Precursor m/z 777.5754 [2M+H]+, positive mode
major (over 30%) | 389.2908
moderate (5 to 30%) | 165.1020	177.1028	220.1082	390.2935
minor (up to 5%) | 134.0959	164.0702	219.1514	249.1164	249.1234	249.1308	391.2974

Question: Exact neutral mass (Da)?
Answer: 388.2838
Question: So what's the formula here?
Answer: C22H36N4O2
Question: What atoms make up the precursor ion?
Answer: C44H73N8O4+
Question: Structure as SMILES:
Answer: CC1CCC(C(C)C)C(CNC(=O)NCc2ccc(N3CCOCC3)nc2)C1
Question: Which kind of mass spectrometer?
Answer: Bruker timsTOF Pro 2
Question: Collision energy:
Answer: 60 eV
Question: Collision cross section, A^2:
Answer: 285.4
